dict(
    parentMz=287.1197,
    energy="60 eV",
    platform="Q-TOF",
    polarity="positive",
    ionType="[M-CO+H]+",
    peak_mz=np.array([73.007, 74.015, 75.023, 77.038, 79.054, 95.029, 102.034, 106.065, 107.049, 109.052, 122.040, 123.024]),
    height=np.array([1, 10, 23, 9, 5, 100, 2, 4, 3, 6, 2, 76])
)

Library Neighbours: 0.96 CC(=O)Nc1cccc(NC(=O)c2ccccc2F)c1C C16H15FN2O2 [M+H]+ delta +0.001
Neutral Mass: 314.1078
Formula: C14H16F2N2O4
Fragments: 123.024 C7H4FO+; 95.029 C6H4F+; 77.038 C6H5+; 75.023 C6H3+; 74.015 C6H2+
Groups: carboxylic acid; amide; benzene ring; aryl fluoride
Smiles: CC(C)N(CC(=O)O)C(=O)CNC(=O)c1ccc(F)cc1F
Name: 2-{2-[(2,4-difluorophenyl)formamido]-N-(propan-2-yl)acetamido}acetic acid
